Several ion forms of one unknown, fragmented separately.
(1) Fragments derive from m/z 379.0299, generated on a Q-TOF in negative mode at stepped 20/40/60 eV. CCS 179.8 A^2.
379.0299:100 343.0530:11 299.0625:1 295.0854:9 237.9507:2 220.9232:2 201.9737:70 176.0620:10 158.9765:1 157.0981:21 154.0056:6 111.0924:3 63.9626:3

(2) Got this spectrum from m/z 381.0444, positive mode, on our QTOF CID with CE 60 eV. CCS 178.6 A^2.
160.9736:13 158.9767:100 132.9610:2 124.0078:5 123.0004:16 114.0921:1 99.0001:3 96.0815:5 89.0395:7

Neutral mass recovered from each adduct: 380.0372 from 379.0299 as [M-H]-, 380.0371 from 381.0444 as [M+H]+.
FORMULA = C14H18Cl2N2O4S
FRAGMENTS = from the [M-H]- precursor, 343.0530 C14H16ClN2O4S-, 201.9737 C7H5ClNO2S-, 176.0620 C6H12N2O2S-, 157.0981 C7H13N2O2-
SMILES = O=C(O)CN1CCC(NS(=O)(=O)Cc2c(Cl)cccc2Cl)CC1
